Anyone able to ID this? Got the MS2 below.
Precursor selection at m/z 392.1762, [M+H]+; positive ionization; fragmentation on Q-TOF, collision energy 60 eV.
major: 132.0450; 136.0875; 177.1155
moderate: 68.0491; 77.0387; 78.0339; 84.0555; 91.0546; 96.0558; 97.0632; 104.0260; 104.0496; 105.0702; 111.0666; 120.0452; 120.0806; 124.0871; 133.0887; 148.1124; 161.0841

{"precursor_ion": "C18H26N5O3S+", "fragments": "148.1124 C10H14N+; 136.0875 C7H10N3+; 104.0260 C5H2N3+", "diagnostic_ions": "77.0387 = phenyl", "formula": "C18H25N5O3S", "smiles": "CCN(CC)C(=O)c1ccc(S(=O)(=O)NCc2nnc(C)n2C2CC2)cc1", "name": "4-{[(4-cyclopropyl-5-methyl-4H-1,2,4-triazol-3-yl)methyl]sulfamoyl}-N,N-diethylbenzamide"}
